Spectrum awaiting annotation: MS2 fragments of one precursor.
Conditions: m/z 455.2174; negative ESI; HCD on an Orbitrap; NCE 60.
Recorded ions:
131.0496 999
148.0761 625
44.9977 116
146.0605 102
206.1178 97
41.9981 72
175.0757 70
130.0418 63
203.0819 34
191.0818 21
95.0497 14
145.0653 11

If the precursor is [M+HCOO]-, then M = 455.2174 - 44.9982 = 410.2192 Da.
Elemental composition C24H30N2O4 (-3.3 ppm, RDBE 11), picked from 40 formulas within 5 ppm.
What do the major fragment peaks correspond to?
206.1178 C12H16NO2-, loss of C13H15NO4
203.0819 C11H11N2O2-, loss of C14H20O4
175.0757 C11H11O2-, loss of C14H20N2O4
148.0761 C9H10NO-, loss of C16H21NO5
146.0605 C9H8NO-, loss of C16H23NO5
131.0496 C9H7O-, loss of C16H24N2O5
130.0418 C9H6O-, loss of C16H25N2O5
41.9981 CNO-, loss of C24H31NO5; cyanate
Product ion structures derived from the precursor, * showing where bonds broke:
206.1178 *NCC1(c2ccc(O*)cc2)CCOCC1
203.0819 *CNC(=O)NC1CCc2c(O)cccc21
175.0757 *Oc1ccc(C2(*)CCOCC2)cc1
148.0761 *NC1CCc2c(O)cccc21
Candidate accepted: CCOc1ccc(C2(CNC(=O)NC3CCc4c(O)cccc43)CCOCC2)cc1, C24H30N2O4.
